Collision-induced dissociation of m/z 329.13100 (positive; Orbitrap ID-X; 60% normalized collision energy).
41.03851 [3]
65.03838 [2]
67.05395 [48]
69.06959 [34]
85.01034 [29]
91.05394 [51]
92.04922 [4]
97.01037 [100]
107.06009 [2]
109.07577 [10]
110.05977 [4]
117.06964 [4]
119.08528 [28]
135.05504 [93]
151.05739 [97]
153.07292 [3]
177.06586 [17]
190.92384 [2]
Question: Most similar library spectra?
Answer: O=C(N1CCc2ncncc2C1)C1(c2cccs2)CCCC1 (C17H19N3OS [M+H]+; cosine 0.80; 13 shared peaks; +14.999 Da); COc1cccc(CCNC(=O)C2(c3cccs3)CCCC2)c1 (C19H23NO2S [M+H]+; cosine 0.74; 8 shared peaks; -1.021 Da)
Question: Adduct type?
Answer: [M+H]+
Question: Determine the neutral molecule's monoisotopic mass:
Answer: 328.1245
Question: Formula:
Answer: C18H20N2O2S
Question: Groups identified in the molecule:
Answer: amide; benzene ring; thiophene
Question: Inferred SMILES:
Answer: CC(=O)Nc1cccc(NC(=O)C2(c3cccs3)CCCC2)c1
